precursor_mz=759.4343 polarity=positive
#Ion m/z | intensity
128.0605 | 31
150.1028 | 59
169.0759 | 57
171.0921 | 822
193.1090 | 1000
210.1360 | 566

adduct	[2M+H]+
formula	C20H25N7O
rdbe	12
smiles	CC(NC(=O)N1CCC(c2nncn2C)CC1)c1ccc(-n2cccn2)cc1
instrument	Bruker timsTOF Pro 2
collision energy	60 eV
ccs	255.4
